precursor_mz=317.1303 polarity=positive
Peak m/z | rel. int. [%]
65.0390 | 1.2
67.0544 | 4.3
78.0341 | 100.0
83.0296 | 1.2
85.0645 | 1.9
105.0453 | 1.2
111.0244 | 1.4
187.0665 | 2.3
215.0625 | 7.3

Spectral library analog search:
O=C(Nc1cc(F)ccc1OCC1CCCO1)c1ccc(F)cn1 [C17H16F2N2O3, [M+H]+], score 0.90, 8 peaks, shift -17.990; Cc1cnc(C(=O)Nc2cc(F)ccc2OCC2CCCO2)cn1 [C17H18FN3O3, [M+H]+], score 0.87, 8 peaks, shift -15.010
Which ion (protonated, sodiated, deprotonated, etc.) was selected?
[M+H]+
Give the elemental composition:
C17H17FN2O3
Write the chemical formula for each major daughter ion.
215.0625 C12H8FN2O+, 78.0341 C5H4N+, 67.0544 C5H7+
Structure, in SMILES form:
O=C(Nc1cc(F)ccc1OCC1CCCO1)c1ccccn1
Which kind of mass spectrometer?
Bruker timsTOF Pro 2
Which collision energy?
60 eV
CCS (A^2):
168.1
